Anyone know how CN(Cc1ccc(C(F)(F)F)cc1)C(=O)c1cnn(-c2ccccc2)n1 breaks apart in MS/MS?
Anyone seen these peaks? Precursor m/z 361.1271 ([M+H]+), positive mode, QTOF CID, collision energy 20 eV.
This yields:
strong (>30%): 159.042 [C8H6F3+] 361.128 [C18H16F3N4O+]
medium (5-30%): 172.051 [C9H6N3O+] 304.107
